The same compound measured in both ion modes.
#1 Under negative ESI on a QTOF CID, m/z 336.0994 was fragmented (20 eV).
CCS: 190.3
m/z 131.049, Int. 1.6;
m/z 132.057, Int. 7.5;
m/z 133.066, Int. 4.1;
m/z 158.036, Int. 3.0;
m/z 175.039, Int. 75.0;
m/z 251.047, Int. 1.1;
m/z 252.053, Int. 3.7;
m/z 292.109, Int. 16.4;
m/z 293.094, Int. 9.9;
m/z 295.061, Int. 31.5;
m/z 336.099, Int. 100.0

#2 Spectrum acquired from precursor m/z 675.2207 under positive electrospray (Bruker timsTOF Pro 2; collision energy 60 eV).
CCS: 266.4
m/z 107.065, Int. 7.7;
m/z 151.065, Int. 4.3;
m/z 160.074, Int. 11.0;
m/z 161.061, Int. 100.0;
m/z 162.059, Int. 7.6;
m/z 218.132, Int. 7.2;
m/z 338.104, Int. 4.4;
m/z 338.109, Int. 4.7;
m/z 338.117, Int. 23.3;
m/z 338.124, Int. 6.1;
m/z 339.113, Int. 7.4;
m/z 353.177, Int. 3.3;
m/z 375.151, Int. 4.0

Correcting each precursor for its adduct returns 337.1067 from 336.0994 as [M-H]-; 337.1067 from 675.2207 as [2M+H]+.
1. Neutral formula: C18H15N3O4
2. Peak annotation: from the [M-H]- precursor, 295.061 C15H9N3O4-; 292.109 C17H14N3O2-; 133.066 C9H9O-; 132.057 C7H6N3-
3. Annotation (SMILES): C=CCOc1ccc(C(=O)Nc2ccc(-c3noc(=O)[nH]3)cc2)cc1
